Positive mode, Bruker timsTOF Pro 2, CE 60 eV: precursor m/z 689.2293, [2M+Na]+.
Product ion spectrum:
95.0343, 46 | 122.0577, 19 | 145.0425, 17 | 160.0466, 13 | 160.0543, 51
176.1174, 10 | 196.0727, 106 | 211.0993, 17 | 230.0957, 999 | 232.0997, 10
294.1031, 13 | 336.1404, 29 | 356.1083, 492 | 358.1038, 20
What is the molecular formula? C18H20FNO2S
Rings/DBs: 9
Annotated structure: CC(C)(C(=O)NCCS(=O)c1ccccc1)c1ccccc1F
